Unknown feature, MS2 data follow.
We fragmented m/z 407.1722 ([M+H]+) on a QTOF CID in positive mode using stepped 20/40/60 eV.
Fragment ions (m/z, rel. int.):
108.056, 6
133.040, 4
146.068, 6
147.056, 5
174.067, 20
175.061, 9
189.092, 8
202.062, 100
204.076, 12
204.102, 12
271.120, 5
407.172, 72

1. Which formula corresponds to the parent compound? C22H22N4O4
2. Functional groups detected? amide, benzene ring, pyridine, pyrrolidine, pyrazole
3. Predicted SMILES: c12cccc(C3CCCN3C(=O)c3ccc(=O)n(-c4cnn(C)c4)c3)c1OCCO2
